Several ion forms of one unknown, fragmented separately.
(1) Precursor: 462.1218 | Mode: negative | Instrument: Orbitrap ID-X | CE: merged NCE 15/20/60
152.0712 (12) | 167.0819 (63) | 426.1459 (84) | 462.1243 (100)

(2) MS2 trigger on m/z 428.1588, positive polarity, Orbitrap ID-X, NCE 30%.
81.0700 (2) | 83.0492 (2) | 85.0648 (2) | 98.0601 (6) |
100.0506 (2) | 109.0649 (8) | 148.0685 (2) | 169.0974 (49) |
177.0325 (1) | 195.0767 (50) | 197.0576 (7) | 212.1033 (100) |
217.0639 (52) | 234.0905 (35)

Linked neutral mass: 427.1524 from 462.1218 as [M+Cl]-; 427.1515 from 428.1588 as [M+H]+
FORMULA	C20H21F4N3O3
FRAGMENTS	from the [M+Cl]- precursor, 426.1459 C20H20F4N3O3-, 167.0819 C8H11N2O2-, 152.0712 C8H10NO2-
SMILES	O=C(NCC1(c2cc(F)cc(C(F)(F)F)c2)CC1)Nc1cc(C2CCOCC2)on1
